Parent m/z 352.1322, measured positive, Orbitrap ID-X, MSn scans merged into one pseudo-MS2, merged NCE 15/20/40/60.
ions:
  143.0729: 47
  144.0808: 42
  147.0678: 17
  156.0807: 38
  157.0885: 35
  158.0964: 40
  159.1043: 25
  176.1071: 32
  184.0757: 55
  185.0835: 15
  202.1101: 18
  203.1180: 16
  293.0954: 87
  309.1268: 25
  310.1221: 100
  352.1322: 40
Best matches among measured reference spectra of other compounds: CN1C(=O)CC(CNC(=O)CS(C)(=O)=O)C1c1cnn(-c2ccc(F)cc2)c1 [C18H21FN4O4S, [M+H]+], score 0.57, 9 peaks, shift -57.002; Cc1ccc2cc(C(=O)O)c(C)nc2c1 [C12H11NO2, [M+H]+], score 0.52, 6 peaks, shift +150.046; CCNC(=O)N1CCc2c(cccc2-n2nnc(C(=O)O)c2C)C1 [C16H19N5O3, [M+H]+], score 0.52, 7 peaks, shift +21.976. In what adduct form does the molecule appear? [M+H]+. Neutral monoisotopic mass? 351.1253. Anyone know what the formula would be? C16H21N3O4S. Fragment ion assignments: 310.1221 C14H20N3O3S+, 293.0954 C14H17N2O3S+, 202.1101 C12H14N2O+, 184.0757 C12H10NO+, 159.1043 C11H13N+, 158.0964 C11H12N+, 157.0885 C11H11N+, 156.0807 C11H10N+. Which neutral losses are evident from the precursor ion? C2H2O (ketene) to 310.1221. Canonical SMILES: CCNS(=O)(=O)c1cc(-c2c(CC)noc2NC(C)=O)ccc1C. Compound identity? N-{3-ETHYL-4-[3-(ETHYLSULFAMOYL)-4-METHYLPHENYL]-1,2-OXAZOL-5-YL}ACETAMIDE.
